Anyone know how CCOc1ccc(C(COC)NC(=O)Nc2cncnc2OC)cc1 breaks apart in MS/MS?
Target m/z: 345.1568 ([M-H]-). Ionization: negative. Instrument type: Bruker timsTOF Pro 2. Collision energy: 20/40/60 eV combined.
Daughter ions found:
81.0331/0.04; 109.0284/1.00; 118.0296/0.12; 121.0652/0.06; 124.0512/0.72; 162.0925/0.19; 313.1315/0.06
